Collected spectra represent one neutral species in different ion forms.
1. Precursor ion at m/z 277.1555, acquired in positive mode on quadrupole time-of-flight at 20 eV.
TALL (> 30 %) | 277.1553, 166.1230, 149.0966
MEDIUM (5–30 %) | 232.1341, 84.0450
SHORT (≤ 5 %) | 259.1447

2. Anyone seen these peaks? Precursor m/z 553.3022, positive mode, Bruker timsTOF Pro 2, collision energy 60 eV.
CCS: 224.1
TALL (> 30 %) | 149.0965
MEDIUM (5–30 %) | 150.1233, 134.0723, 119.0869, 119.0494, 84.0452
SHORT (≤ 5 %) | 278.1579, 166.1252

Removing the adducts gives 276.1482 from 277.1555 as [M+H]+; 276.1475 from 553.3022 as [2M+H]+.
{"formula": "C15H20N2O3", "fragments": "from the [M+H]+ precursor, 259.1447 C15H19N2O2+; 232.1341 C14H18NO2+; 166.1230 C10H16NO+; 149.0966 C10H13O+; 84.0450 C4H6NO+", "smiles": "COc1cc(CCNC(=O)C2CCC(=O)N2)ccc1C"}
